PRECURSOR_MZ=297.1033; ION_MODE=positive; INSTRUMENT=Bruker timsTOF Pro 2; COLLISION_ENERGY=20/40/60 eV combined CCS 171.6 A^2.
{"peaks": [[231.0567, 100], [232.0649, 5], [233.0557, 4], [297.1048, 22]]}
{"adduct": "[M+Na]+", "formula": "C15H18N2OS", "precursor_ion": "C15H18N2NaOS+", "smiles": "O=C(NC(c1nccs1)C1CC1)C1CC2C=CC1C2"}
